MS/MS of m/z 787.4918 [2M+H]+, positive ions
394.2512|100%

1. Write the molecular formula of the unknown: C21H32FN3O3
2. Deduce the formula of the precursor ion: C42H65F2N6O6+
3. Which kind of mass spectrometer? Bruker timsTOF Pro 2
4. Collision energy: 20 eV
5. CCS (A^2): 285.3
